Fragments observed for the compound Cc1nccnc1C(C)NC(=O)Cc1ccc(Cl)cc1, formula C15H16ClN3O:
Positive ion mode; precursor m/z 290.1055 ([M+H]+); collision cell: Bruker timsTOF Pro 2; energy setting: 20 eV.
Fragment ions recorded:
{"mz_values": [290.1061,272.0957,249.0797,170.0377,138.1032,137.0953,125.0160,121.0767],
 "intensity_values": [76,2,2,9,25,5,11,100]}
CCS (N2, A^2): 168.9
